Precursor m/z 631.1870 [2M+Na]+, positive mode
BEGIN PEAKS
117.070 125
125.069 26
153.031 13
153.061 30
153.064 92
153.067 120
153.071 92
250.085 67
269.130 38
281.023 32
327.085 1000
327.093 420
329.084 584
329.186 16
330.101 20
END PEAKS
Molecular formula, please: C16H17ClN2O2. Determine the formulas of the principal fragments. 117.070 C9H9+. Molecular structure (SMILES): N(C)(C(=O)Cc1c(C)noc1Cl)C1CCc2ccccc21. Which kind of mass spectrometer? Bruker timsTOF Pro 2. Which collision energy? 40 eV. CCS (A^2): 227.5.
